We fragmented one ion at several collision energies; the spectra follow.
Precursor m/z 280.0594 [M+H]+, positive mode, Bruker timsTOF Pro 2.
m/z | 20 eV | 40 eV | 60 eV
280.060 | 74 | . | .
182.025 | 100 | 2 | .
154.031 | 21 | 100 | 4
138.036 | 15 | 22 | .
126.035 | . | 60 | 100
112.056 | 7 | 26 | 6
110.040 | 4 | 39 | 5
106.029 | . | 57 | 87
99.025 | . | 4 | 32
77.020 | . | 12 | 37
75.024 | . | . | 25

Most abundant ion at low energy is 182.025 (C8H5FNO3+); at high energy it is 126.035 (C6H5FNO+).
1. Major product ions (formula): 182.025 C8H5FNO3+; 126.035 C6H5FNO+; 112.056 C6H7FN+; 110.040 C6H5FN+; 106.029 C6H4NO+; 77.020 C3H3F2+
2. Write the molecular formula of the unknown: C11H9F4NO3
3. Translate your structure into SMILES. CC(C(=O)Nc1ccc(C(=O)O)cc1F)C(F)(F)F
